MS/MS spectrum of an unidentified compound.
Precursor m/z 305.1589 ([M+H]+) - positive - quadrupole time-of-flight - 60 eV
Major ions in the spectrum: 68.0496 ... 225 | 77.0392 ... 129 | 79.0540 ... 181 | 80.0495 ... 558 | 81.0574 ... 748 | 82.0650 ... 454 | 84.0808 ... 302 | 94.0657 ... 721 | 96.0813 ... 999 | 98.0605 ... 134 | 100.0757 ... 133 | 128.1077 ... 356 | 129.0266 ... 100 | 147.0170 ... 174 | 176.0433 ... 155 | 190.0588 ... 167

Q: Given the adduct [M+H]+, what is the neutral mass? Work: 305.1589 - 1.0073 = 304.1516 Da.
Accurate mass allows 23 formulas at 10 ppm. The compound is C13H19F3N4O (+1.7 ppm, 5 rings plus double bonds).
Identify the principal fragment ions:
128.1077 C7H14NO+, loss of C6H6F3N3
96.0813 C6H10N+, loss of C7H10F3N3O
94.0657 C6H8N+, loss of C7H12F3N3O
84.0808 C5H10N+, loss of C8H10F3N3O
82.0650 C5H8N+, loss of C8H12F3N3O
80.0495 C5H6N+, loss of C8H14F3N3O
68.0496 C4H6N+, loss of C9H14F3N3O
Parts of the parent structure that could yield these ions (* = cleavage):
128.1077 *CC1CC(OC)CN1C
96.0813 *CC1CC(*)CN1C
94.0657 *CC1CC(*)CN1C
84.0808 *C1CC(*)N(C)C1
The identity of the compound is C1(OC)CC(CN(C)c2nccc(C(F)(F)F)n2)N(C)C1, formula C13H19F3N4O.
